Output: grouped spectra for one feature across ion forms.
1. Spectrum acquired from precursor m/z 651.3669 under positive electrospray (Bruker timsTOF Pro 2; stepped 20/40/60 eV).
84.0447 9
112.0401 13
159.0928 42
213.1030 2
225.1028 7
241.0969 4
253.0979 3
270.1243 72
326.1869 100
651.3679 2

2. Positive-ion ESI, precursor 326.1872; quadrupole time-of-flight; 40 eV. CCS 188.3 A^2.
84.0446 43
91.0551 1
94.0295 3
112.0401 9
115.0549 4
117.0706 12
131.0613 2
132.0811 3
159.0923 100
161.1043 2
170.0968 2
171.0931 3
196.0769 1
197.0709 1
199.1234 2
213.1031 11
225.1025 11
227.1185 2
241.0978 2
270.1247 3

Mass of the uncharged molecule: 325.1798 from 651.3669 as [2M+H]+, 325.1799 from 326.1872 as [M+H]+.
State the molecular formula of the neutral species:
C19H23N3O2
Fragment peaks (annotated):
from the [M+H]+ precursor, 225.1025 C14H13N2O+, 213.1031 C13H13N2O+, 159.0923 C10H11N2+, 117.0706 C9H9+, 84.0446 C4H6NO+
Inferred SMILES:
CC(C)(C)N1CC(c2nc(-c3ccc4c(c3)CCC4)no2)CC1=O
